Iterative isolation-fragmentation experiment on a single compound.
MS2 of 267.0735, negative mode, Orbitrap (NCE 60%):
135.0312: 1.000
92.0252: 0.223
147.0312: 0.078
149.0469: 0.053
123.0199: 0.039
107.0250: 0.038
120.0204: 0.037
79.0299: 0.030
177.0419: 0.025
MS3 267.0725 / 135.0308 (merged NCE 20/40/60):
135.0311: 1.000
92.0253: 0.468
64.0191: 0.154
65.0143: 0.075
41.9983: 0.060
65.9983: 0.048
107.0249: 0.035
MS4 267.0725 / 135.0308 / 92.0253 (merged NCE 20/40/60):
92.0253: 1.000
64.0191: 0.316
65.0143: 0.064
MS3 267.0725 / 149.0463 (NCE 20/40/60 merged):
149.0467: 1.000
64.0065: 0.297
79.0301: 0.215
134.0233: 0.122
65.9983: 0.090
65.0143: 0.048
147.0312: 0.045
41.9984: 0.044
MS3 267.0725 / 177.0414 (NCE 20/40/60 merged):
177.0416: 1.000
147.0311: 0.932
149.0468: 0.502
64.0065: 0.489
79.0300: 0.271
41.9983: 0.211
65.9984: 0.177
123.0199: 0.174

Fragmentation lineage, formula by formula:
C10H11N4O5-, minus C5H8O4 gives C5H3N4O-, minus CHNO gives C4H2N3-
C10H11N4O5-, minus C4H6O4 gives C6H5N4O-
C10H11N4O5-, minus C3H6O3 gives C7H5N4O2-
Fragmented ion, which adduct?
[M-H]-
Anyone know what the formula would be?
C10H12N4O5
Tentative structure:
OCC1OC(n2ncc3c(O)ncnc32)C(O)C1O
